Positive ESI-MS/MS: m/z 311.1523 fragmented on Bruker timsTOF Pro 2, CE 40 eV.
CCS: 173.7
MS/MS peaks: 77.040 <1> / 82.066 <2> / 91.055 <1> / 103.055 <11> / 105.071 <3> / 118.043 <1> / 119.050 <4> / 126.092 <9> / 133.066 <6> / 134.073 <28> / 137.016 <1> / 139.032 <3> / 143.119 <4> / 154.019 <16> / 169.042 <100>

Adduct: [M+H]+
Neutral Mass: 310.1448
Precursor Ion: C16H24ClN2O2+
Fragments: 169.042 C9H10ClO+; 154.019 C8H7ClO+; 103.055 C8H7+
Formula: C16H23ClN2O2
Rdbe: 6
Groups: amide, methoxy, tertiary amine, benzene ring, piperidine, aryl chloride
Smiles: COc1ccc(C(C)N2CCC(CC(N)=O)CC2)cc1Cl
